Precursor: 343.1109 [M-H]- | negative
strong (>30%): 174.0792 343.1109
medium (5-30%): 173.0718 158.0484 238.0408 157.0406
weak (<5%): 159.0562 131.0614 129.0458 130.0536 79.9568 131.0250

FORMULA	C18H20N2O3S
FRAGMENTS	238.0408 C10H10N2O3S-; 174.0792 C10H10N2O-; 173.0718 C10H9N2O-; 158.0484 C9H6N2O-; 157.0406 C9H5N2O-
SMILES	Cc1cccc(CS(=O)(=O)Nc2ccc3c(c2)CCC(=O)N3C)c1
INSTRUMENT	Orbitrap ID-X, MSn scans merged into one pseudo-MS2
COLLISION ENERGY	stepped or merged NCE 20/40/45/60
